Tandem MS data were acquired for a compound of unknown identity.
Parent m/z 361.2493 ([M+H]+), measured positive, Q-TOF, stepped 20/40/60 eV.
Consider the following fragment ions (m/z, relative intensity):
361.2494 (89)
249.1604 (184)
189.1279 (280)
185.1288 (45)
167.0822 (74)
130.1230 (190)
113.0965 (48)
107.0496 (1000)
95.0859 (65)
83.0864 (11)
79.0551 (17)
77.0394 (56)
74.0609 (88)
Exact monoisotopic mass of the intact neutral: 360.2413
Which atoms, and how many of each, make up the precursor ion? C21H33N2O3+
Annotate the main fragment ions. 189.1279 C13H17O+; 130.1230 C7H16NO+; 107.0496 C7H7O+
Deduce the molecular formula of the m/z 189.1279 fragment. C13H17O+
Anything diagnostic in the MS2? 107.0496 = hydroxybenzyl; 77.0394 = phenyl
Write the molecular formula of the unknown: C21H32N2O3
Ring/double-bond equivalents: 7
Structural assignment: CC1(C)CC(NC(=O)NCc2ccc(OC3CCCCC3)cc2)CCO1
